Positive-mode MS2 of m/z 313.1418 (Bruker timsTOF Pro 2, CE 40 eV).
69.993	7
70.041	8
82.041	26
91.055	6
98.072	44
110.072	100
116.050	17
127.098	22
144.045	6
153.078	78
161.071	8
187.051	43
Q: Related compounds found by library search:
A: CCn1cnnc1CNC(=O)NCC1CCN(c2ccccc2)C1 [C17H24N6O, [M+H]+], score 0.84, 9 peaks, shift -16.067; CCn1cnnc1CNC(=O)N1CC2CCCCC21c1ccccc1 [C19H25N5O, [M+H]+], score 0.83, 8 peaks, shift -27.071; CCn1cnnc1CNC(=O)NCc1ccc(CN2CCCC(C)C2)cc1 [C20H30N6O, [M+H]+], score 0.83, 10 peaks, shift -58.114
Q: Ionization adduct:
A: [M+H]+
Q: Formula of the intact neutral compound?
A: C15H16N6O2
Q: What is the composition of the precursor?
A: C15H17N6O2+
Q: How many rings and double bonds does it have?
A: 11
Q: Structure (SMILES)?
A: CCn1cnnc1CNC(=O)Nc1cc(-c2ccccc2)on1
